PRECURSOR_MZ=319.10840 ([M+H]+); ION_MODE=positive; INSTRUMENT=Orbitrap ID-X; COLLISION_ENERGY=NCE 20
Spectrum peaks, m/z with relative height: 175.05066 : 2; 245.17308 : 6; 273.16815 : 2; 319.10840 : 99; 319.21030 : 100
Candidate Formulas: C12H20ClN4O2P (-0.4 ppm), C19H14N2O3 (+2.1 ppm), C17H16F2N2S (+2.8 ppm), C10H24FN2O2PS2 (+3.3 ppm); 34 CHNOPSFCl formulas within 5 ppm
Formula: C19H14N2O3
Rdbe: 14
